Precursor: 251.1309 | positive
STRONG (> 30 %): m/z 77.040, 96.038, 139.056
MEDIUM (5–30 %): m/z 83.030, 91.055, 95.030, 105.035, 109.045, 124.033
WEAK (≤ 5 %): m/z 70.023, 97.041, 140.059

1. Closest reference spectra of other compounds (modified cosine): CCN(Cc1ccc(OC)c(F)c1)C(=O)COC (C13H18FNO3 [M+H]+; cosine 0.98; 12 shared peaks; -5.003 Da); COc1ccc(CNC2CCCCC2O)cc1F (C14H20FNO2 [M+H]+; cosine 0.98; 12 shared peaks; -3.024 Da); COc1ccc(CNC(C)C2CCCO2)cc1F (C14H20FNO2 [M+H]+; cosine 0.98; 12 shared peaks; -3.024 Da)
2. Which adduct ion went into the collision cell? [M+H]+
3. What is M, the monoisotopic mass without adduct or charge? 250.1230
4. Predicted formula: C12H15FN4O
5. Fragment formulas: 139.056 C8H8FO+; 109.045 C7H6F+; 105.035 C7H5O+; 96.038 C6H5F+; 83.030 C5H4F+
6. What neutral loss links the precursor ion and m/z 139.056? C4H8N4
7. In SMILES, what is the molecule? COc1ccc(CNc2nc(C)nn2C)cc1F
8. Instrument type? Bruker timsTOF Pro 2
9. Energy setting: 60 eV
10. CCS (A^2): 155.0
